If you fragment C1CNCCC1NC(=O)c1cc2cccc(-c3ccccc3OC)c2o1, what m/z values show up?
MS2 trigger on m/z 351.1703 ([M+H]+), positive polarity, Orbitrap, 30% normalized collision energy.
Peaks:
55.054(4) C4H7+,56.049(12) C3H6N+,84.081(100) C5H10N+,251.070(3) C16H11O3+,269.081(6),351.170(5) C21H23N2O3+
